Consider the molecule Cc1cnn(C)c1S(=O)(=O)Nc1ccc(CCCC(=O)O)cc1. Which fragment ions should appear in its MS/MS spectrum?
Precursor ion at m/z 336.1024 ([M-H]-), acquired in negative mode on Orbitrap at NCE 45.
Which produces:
336.102 0.11 | 263.072 0.03 | 178.087 0.08 | 159.023 0.95 | 139.051 0.07
95.061 1.00 | 68.050 0.11 | 63.962 0.08
